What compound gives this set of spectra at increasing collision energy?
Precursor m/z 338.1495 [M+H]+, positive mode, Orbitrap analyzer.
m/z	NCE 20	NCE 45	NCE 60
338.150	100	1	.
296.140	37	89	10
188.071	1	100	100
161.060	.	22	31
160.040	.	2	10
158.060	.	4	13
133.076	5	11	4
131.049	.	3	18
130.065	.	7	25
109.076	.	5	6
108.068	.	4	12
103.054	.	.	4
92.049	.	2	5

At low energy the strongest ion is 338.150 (C19H20N3O3+), but at high energy 188.071 (C11H10NO2+) outgrows it.
fragments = 296.140 C17H18N3O2+; 188.071 C11H10NO2+; 161.060 C10H9O2+; 160.040 C9H6NO2+; 158.060 C10H8NO+; 133.076 C8H9N2+; 131.049 C9H7O+; 130.065 C9H8N+
formula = C19H19N3O3
smiles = CC(=O)N1N=C(c2ccc(N)cc2)c2cc3c(cc2CC1C)OCO3
name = Talampanel
